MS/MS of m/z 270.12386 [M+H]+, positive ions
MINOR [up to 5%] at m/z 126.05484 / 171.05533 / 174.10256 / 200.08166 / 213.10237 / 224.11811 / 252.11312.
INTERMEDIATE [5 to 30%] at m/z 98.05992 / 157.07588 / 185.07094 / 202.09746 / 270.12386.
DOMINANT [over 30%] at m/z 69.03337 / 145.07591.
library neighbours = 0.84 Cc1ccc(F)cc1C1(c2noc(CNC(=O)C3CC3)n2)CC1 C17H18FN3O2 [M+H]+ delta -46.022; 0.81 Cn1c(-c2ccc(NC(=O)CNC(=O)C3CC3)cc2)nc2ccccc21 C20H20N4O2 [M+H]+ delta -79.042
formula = C15H15N3O2
fragments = 202.09746 C11H12N3O+, 185.07094 C11H9N2O+, 157.07588 C10H9N2+, 145.07591 C9H9N2+, 69.03337 C4H5O+
smiles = c12cccnc1cccc2NC(=O)CNC(=O)C1CC1
instrument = Orbitrap ID-X
collision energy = NCE 30%
